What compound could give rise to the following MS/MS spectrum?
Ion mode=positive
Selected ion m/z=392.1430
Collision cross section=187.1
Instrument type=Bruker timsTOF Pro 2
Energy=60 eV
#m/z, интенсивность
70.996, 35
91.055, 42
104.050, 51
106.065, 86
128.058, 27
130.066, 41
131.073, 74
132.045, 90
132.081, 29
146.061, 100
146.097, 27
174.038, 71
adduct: [M+H]+
formula: C22H21N3O2S
smiles: O=C(Cc1csc(-c2ccccc2)n1)NCc1cccc(NC(=O)C2CC2)c1
